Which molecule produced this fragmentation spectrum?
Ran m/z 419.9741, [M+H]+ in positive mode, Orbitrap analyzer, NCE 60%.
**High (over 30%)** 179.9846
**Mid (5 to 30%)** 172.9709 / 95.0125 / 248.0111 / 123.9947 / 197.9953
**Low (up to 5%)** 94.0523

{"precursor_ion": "C17H12BrClN3O3+", "fragments": "248.0111 C12H7ClNO3+, 179.9846 C8H3ClNO2+, 172.9709 C5H6BrN2+, 123.9947 C6H3ClN+, 95.0125 C5H3O2+", "formula": "C17H11BrClN3O3", "smiles": "O=C(Nc1ccc(Cl)cc1C(=O)Nc1ccc(Br)cn1)c1ccco1"}
